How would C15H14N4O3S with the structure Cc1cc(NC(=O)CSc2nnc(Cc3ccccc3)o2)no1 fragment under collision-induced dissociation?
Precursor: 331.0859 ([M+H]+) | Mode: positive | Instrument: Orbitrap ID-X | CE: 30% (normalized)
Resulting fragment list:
(43.018;8)(C2H3O+) (53.038;8) (84.044;22)(C4H6NO+) (91.054;100)(C7H7+) (96.044;11) (97.039;7)(C4H5N2O+) (99.055;43)(C4H7N2O+) (103.054;8) (115.054;27) (117.070;91) (118.041;11) (131.015;47)(C3H5N3OS+) (133.076;30)(C8H9N2+) (139.050;72)(C6H7N2O2+) (159.055;7)(C9H7N2O+) (171.022;22)(C6H7N2O2S+) (173.071;25) (191.081;15) (213.044;72)(C7H9N4O2S+) (233.038;29)(C11H9N2O2S+).
